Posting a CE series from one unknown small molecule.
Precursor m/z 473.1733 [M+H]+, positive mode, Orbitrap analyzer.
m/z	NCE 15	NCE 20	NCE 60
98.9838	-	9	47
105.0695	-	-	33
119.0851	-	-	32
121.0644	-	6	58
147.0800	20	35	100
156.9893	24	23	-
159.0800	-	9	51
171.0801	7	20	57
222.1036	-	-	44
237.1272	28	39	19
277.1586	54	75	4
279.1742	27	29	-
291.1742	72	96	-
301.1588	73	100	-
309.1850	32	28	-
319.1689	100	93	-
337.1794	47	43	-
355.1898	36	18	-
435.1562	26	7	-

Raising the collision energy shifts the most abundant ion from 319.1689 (C22H23O2+) to 147.0800 (C10H11O+).
- Which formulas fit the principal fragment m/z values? 435.1562 C22H28O7P+, 355.1898 C22H27O4+, 337.1794 C22H25O3+, 319.1689 C22H23O2+, 309.1850 C21H25O2+, 279.1742 C20H23O+, 277.1586 C20H21O+, 237.1272 C17H17O+
- Neutral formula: C22H30FO8P
- Inferred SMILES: CC1CC2C3CCC4=CC(=O)C=CC4(C)C3(F)C(O)CC2(C)C1(O)C(=O)COP(=O)(O)O
